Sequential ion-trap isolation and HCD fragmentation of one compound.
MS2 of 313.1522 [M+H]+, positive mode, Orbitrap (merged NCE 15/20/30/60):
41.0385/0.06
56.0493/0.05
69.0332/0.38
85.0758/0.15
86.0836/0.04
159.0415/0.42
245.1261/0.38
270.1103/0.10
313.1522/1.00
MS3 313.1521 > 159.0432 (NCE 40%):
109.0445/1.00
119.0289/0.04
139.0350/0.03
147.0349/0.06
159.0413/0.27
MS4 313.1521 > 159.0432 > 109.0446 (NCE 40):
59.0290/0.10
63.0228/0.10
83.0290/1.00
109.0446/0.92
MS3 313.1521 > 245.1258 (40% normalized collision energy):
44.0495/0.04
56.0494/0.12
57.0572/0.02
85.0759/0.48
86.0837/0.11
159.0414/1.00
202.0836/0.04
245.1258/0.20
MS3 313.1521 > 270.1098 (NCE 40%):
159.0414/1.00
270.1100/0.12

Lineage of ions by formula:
C16H20F3N2O+ -(C4H4O)-> C12H16F3N2+
C16H20F3N2O+ -(C2H5N)-> C14H15F3NO+
What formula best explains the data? C16H19F3N2O
Structure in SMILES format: O=C(C1CC1)N1CCN(Cc2ccc(C(F)(F)F)cc2)CC1
